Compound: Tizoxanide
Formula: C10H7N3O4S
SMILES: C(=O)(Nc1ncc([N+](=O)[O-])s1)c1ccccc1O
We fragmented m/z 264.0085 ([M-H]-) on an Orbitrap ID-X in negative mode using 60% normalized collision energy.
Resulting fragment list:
**> 30 %** 45.9930 [NO2-] / 57.9752 / 96.9860 [C3HN2S-] / 113.9887 [C3H2N2OS-]
**5–30 %** 80.0010 / 84.9860 [C2HN2S-] / 133.0289 / 146.0240 / 189.9960
**≤ 5 %** 41.9980 [CNO-] / 61.9700 / 69.9751 / 95.9781 [C3N2S-] / 137.0059 / 143.9865 [C3H2N3O2S-] / 158.0238
